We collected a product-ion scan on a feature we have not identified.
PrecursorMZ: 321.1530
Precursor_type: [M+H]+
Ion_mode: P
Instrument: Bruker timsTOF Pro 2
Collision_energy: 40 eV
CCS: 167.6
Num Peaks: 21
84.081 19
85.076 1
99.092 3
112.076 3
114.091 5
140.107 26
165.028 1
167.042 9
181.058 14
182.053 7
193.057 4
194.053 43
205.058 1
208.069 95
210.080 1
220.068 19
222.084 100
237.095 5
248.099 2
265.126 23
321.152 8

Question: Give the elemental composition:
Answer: C16H18F2N4O
Question: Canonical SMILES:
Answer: CCC(=O)N1CCCN(c2ncnc3cc(F)c(F)cc23)CC1
Question: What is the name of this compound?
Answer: 1-[4-(6,7-difluoroquinazolin-4-yl)-1,4-diazepan-1-yl]propan-1-one
